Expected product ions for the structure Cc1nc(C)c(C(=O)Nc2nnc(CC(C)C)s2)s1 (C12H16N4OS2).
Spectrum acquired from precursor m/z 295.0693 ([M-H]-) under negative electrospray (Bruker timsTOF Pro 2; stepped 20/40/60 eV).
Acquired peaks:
strong (>30%): 180.024 295.070 [C12H15N4OS2-]
medium (5-30%): 70.997 112.024 [C5H6NS-]
